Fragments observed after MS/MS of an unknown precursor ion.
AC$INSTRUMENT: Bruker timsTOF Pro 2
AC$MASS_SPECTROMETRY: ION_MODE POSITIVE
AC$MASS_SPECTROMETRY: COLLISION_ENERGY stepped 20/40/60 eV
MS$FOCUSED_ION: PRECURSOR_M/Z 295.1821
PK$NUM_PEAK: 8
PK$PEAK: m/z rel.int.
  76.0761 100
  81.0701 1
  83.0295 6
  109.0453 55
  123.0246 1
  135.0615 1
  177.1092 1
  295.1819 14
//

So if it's [M+H]+, the molecule itself is 295.1821 - 1.0073 = 294.1748 Da.
14 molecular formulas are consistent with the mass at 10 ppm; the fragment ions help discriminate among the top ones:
C9H23FN8S -0.7 ppm, 65%
C16H23FN2O2 +1.6 ppm, 100%
C13H24F2N2O3 -2.3 ppm, 63%
C19H22N2O +5.5 ppm, 62%
C9H20F2N8O +6.8 ppm, 66%
Fragments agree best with C16H23FN2O2, which has 6 rings plus double bonds and a +1.6 ppm error.
With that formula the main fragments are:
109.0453 C7H6F+, loss of C9H18N2O2; fluorobenzyl
76.0761 C3H10NO+, loss of C13H14FNO
Fragment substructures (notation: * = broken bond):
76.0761 *NC(C)CO
These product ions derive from CC(CO)NC(=O)NCC1(c2ccc(F)cc2)CCCC1, molecular formula C16H23FN2O2.
